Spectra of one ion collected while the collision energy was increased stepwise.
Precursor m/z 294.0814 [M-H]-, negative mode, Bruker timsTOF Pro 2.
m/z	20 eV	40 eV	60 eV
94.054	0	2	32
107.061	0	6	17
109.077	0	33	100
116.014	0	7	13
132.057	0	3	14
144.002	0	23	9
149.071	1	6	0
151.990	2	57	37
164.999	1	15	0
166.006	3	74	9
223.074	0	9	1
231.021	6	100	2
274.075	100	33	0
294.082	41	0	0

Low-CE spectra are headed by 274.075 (C14H13ClN3O-); high-CE spectra are headed by 109.077 (C6H9N2-).
Fragments	274.075 C14H13ClN3O-; 231.021 C11H6ClN3O-; 166.006 C8H5ClNO-; 164.999 C8H4ClNO-; 151.990 C7H3ClNO-; 144.002 C6H4ClFN-; 132.057 C7H6N3-; 116.014 C7H2NO-
Formula	C14H15ClFN3O
Smiles	CC(C)c1nccn1CC(=O)Nc1cc(Cl)ccc1F
